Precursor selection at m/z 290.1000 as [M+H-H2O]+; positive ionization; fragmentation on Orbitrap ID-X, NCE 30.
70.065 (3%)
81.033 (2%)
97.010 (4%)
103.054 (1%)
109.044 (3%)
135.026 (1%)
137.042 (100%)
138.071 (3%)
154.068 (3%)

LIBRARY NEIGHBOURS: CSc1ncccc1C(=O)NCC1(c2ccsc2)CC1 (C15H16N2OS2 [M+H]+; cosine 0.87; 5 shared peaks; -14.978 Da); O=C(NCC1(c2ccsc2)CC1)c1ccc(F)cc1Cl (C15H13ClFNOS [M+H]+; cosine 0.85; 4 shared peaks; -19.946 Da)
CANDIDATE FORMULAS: C19H17NOS (+0.7 ppm), C11H21N3O3S2 (+2.8 ppm), C16H18FNO2S (-3.1 ppm), C10H18ClN5O4 (-4.7 ppm); 21 CHNOPSFCl formulas within 5 ppm
FORMULA: C16H18FNO2S
PRECURSOR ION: C16H17FNOS+
FRAGMENTS: 138.071 C8H9FN+, 137.042 C8H9S+, 109.044 C7H6F+, 97.010 C5H5S+
SMILES: CC(O)(CNC(=O)Cc1ccc(F)cc1)Cc1ccsc1
